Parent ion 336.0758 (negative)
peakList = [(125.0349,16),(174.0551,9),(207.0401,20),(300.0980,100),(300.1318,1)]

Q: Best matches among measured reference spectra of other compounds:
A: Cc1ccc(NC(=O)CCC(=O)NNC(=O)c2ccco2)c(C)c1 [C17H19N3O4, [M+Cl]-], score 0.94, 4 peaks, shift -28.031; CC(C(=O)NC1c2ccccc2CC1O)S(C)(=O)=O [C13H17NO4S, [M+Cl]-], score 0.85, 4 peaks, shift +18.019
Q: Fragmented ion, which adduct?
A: [M+Cl]-
Q: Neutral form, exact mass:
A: 301.1063
Q: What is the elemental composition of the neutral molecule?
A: C15H15N3O4
Q: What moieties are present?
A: amide, benzene ring, furan
Q: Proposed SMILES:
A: C(CC(=O)Nc1ccccc1)C(=O)NNC(=O)c1ccco1
Q: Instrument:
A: Orbitrap ID-X
Q: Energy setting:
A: 20% (normalized)
